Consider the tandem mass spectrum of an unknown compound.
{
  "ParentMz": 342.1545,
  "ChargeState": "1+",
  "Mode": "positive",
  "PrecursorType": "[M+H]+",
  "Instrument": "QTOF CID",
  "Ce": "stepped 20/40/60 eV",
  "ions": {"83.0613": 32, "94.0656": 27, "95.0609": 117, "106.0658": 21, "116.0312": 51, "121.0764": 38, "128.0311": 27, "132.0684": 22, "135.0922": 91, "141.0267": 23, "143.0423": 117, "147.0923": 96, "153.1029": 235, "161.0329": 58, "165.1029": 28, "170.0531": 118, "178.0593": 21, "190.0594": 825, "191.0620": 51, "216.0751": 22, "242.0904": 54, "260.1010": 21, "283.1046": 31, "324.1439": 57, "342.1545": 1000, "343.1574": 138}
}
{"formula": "C15H18F3N5O", "smiles": "Cc1cc(C(F)(F)F)nc(N2CC(CO)C(c3cnn(C)c3)C2)n1"}
